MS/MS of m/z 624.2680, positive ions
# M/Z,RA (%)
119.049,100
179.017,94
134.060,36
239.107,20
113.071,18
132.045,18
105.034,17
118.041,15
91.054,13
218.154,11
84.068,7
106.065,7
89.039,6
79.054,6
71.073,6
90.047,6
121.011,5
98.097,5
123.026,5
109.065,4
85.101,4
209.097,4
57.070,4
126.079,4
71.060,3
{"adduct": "[M+H]+", "candidate_formulas": "C32H41N5O4S2 (+1.2 ppm), C31H37F4N3O6 (-1.8 ppm), C26H35F2N9O7 (-3.3 ppm), C24H45ClF6NO6P (+4.8 ppm); 296 CHNOPSFCl formulas within 5 ppm", "formula": "C32H41N5O4S2", "fragments": "179.017 C9H7O2S+, 134.060 C8H8NO+, 119.049 C8H7O+", "class": "Toluenes", "smiles": "COc1cc(C)c(Sc2cnc(NC(=O)c3ccc(CNC(C)C(C)(C)C)cc3)s2)cc1C(=O)N1CCN(C(C)=O)CC1", "instrument": "Orbitrap ID-X", "collision_energy": "60% (normalized)"}
